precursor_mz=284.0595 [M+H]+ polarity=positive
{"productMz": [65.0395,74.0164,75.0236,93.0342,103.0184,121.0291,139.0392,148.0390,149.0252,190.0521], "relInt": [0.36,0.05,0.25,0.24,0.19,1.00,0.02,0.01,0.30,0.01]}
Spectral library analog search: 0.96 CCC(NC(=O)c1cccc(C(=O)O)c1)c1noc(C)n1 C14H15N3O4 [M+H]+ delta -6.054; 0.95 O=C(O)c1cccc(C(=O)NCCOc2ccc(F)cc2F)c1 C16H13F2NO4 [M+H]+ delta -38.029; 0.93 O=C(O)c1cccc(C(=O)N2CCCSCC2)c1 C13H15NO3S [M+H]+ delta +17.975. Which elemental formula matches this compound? C12H13NO5S. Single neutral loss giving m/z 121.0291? C5H9NO3S. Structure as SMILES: O=C(O)c1cccc(C(=O)NC2CCS(=O)(=O)C2)c1. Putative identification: 3-[(1,1-dioxo-1lambda6-thiolan-3-yl)carbamoyl]benzoic acid. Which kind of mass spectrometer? Bruker timsTOF Pro 2. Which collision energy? 60 eV. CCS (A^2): 166.7.
